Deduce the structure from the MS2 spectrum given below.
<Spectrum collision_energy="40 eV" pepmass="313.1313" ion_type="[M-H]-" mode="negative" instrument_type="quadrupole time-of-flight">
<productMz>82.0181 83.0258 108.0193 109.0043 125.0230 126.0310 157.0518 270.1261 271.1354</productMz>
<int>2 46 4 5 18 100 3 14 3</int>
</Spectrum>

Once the [M-H]- adduct is accounted for, M = 313.1313 + 1.0073 = 314.1386 Da.
Of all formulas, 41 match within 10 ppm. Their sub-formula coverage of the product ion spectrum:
C13H19FN4O4 -1.5 ppm, 100%
C16H18N4O3 +2.2 ppm, 100%
C10H19N8O2P +5.5 ppm, 100%
Result: C16H18N4O3 (+2.2 ppm, RDBE 10). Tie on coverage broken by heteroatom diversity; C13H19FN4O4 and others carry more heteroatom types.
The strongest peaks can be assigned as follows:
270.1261 C15H16N3O2-, loss of isocyanic acid (CHNO)
126.0310 C4H4N3O2-, loss of C12H13NO
109.0043 C4HN2O2-, loss of C12H16N2O
108.0193 C4H2N3O-, loss of C12H15NO2
83.0258 C3H3N2O-, loss of C13H14N2O2
Confirmed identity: 5-amino-6-(1-ethyl-1,2,3,4-tetrahydroisoquinoline-2-carbonyl)-1,2,3,4-tetrahydropyrimidine-2,4-dione, C16H18N4O3, CCC1c2ccccc2CCN1C(=O)c1[nH]c(=O)[nH]c(=O)c1N
